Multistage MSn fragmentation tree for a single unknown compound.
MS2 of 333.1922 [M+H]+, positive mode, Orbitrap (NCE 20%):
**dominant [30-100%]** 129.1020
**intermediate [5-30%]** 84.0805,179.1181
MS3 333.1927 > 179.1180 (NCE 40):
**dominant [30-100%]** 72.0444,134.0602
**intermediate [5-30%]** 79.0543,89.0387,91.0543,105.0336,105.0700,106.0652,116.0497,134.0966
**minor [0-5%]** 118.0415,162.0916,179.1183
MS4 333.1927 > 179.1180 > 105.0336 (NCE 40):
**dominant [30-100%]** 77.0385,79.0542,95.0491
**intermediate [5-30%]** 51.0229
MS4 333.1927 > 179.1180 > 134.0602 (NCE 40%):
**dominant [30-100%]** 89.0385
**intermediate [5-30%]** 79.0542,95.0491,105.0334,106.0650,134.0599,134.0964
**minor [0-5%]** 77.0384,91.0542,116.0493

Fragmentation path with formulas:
C17H25N4O3+ -(C7H10N2O2)-> C10H15N2O+ -(C3H10N2)-> C7H5O+
C17H25N4O3+ -(C7H10N2O2)-> C10H15N2O+ -(C2H7N)-> C8H8NO+
1. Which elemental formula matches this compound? C17H24N4O3
2. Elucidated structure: C(NC(=O)NC1CCCCNC1=O)c1ccc(C(=O)N(C)C)cc1
3. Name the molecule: N,N-dimethyl-4-({[(2-oxoazepan-3-yl)carbamoyl]amino}methyl)benzamide
